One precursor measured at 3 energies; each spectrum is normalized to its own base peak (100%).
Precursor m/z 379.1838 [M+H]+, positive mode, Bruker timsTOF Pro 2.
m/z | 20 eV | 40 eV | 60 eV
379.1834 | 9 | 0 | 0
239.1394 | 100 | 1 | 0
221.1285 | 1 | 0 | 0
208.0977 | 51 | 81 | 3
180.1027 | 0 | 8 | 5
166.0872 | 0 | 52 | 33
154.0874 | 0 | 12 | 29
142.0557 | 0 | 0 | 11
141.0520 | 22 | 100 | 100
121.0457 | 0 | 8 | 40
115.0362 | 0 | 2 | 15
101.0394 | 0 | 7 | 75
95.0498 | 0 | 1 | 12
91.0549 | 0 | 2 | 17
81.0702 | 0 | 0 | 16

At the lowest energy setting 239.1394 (C12H19N2O3+) is the base peak; at the highest, 141.0520 (C8H7F2+) is.
fragments	239.1394 C12H19N2O3+; 208.0977 C11H14NO3+; 141.0520 C8H7F2+; 115.0362 C6H5F2+; 81.0702 C6H9+
formula	C20H24F2N2O3
smiles	CC(c1ccc(F)c(F)c1)N(C)C(=O)CCN1C(=O)C2CCCCC2C1=O
